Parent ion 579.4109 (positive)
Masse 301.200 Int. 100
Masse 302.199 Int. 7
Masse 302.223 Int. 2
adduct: [2M+Na]+
formula: C15H26N4O
instrument: Bruker timsTOF Pro 2
collision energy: 20 eV
ccs: 260.4
